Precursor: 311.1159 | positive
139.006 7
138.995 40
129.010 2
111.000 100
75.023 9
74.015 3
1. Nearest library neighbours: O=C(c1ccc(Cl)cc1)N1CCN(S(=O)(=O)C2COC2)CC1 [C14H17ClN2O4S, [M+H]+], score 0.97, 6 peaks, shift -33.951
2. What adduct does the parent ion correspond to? [M+H]+
3. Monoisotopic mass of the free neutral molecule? 310.1084
4. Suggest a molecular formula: C15H19ClN2O3
5. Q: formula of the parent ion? C15H20ClN2O3+
6. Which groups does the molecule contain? carboxylic acid, amide, tertiary amine, benzene ring, piperazine, aryl chloride
7. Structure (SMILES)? C1CN(C(=O)c2ccc(Cl)cc2)CCN1CCCC(=O)O
8. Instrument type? Bruker timsTOF Pro 2
9. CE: 60 eV
10. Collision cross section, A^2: 176.0
